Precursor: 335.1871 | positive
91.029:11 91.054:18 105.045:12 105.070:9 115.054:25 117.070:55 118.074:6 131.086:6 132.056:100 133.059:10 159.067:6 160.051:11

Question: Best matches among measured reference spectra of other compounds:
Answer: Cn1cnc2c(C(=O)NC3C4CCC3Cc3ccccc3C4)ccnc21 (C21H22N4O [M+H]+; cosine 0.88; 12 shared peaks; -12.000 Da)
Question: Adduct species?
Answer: [M+H]+
Question: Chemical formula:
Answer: C20H22N4O
Question: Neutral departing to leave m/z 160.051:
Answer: C12H17N
Question: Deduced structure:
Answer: c12ccccc1CCC(CNC(=O)c1ccnc3c1ncn3C)CC2
Question: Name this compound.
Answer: 3-methyl-N-({6,7,8,9-tetrahydro-5H-benzo[7]annulen-7-yl}methyl)-3H-imidazo[4,5-b]pyridine-7-carboxamide
Question: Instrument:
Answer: Bruker timsTOF Pro 2
Question: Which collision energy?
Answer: 60 eV
Question: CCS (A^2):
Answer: 190.1
